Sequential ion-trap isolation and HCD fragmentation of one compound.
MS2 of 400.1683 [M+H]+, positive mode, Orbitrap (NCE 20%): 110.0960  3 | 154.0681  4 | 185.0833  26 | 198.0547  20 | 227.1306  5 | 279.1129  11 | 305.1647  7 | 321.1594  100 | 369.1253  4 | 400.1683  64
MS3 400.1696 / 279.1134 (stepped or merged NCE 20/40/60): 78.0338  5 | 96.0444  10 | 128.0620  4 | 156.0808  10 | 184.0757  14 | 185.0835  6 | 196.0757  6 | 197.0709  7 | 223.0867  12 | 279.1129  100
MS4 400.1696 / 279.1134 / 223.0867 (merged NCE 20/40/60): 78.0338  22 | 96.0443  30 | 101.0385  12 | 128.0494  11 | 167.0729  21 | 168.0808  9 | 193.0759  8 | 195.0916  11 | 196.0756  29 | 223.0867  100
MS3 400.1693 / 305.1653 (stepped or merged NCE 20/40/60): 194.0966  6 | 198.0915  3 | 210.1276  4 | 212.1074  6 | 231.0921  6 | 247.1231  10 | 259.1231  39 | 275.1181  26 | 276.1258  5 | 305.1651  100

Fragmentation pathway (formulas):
C21H26N3O3S+, minus C4H11NOS gives C17H15N2O2+, minus C3H4O gives C14H11N2O+
C21H26N3O3S+, minus CH5NO2S gives C20H21N2O+
Question: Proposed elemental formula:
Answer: C21H25N3O3S
Question: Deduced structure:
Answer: CN=S1(=O)CCCC2(CCCN2C(=O)c2cccc(Oc3ccccn3)c2)C1
